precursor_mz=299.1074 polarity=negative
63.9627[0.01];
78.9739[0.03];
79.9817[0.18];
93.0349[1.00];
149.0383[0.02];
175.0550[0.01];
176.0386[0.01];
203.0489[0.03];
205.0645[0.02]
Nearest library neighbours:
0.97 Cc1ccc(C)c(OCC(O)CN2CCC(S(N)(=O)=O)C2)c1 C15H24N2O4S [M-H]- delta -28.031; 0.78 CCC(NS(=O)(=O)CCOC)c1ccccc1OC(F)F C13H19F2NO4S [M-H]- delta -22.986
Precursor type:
[M-H]-
Exact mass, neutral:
300.1144
Suggest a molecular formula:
C13H20N2O4S
Propose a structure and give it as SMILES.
O=S(N)(=O)C1CCN(CC(O)COc2ccccc2)C1
Instrument:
Bruker timsTOF Pro 2
Collision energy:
40 eV
Collision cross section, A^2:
172.3
